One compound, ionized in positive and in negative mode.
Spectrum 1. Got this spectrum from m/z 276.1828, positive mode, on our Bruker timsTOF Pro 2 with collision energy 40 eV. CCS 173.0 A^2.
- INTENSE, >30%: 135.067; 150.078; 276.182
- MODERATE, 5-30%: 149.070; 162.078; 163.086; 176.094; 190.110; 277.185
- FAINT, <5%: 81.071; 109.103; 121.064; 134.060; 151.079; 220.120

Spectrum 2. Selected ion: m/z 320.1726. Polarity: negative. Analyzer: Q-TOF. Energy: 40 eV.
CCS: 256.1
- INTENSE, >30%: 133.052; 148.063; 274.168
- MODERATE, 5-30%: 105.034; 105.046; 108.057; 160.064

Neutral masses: 275.1755 from 276.1828 as [M+H]+; 275.1744 from 320.1726 as [M+HCOO]-.
Q: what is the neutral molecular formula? C14H21N5O. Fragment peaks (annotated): from the [M+HCOO]- precursor, 274.168 C14H20N5O-, 160.064 C7H6N5-, 148.063 C6H6N5-, 133.052 C6H5N4-. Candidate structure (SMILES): C1(CNc2ccc3nnc(C)n3n2)CCOC(C)(C)C1.
